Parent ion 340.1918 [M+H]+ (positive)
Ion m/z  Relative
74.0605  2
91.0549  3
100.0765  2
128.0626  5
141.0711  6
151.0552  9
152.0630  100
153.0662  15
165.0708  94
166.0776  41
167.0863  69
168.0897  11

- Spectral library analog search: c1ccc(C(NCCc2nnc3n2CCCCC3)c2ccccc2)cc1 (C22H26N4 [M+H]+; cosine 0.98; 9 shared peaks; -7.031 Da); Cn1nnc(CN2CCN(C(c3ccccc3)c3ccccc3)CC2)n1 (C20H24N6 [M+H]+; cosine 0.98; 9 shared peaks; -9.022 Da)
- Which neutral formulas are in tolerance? C21H25NO3 (+3.2 ppm), C15H27F2NO5 (-3.6 ppm), C19H27F2NS (+3.8 ppm), C14H30FN3OS2 (+9.1 ppm); 30 CHNOPSFCl formulas within 10 ppm
- Which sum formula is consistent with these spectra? C21H25NO3
- Precursor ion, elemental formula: C21H26NO3+
- Annotated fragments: 167.0863 C13H11+; 165.0708 C13H9+
- Identify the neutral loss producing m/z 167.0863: C8H15NO3
- Fingerprint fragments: 100.0765 = methylene-morpholinium, 91.0549 = benzyl/tropylium
- Rings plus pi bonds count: 10
- Which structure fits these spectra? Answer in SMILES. CCOCC1CN(C(=O)C(c2ccccc2)c2ccccc2)CCO1
- Instrument: Bruker timsTOF Pro 2
- CE: 60 eV
- Collision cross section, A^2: 179.7
